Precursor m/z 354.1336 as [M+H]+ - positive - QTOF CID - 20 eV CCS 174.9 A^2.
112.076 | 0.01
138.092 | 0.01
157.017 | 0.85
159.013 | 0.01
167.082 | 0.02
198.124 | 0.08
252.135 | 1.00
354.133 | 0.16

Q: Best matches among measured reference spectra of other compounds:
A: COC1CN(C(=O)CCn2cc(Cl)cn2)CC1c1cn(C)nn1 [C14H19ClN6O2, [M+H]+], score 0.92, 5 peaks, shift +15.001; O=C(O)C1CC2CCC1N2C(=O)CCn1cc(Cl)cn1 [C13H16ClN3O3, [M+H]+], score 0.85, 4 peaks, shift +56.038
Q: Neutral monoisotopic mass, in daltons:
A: 353.1255
Q: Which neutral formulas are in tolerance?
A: C20H19NO5 (0.0 ppm), C15H20ClN5O3 (+2.4 ppm), C8H22F3N7OS2 (-4.6 ppm), C13H19ClF3N5O (+9.3 ppm), C12H22Cl2FN7 (-9.8 ppm); 76 CHNOPSFCl formulas within 10 ppm
Q: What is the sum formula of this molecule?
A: C15H20ClN5O3
Q: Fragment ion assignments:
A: 252.135 C12H18N3O3+, 198.124 C9H16N3O2+, 157.017 C6H6ClN2O+
Q: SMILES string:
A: CN(C(=O)CCn1cc(Cl)cn1)C1COCC1Oc1cnn(C)c1
Q: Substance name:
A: 3-(4-chloro-1H-pyrazol-1-yl)-N-methyl-N-[(3S,4S)-4-[(1-methyl-1H-pyrazol-4-yl)oxy]oxolan-3-yl]propanamide
